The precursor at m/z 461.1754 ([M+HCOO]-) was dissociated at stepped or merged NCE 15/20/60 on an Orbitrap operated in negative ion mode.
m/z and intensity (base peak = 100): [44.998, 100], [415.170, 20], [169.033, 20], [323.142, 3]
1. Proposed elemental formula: C22H28N2O4S
2. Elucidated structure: CCS(=O)(=O)c1ccc(C(C)NC(=O)N2CCCc3cc(OC)ccc3C2)cc1
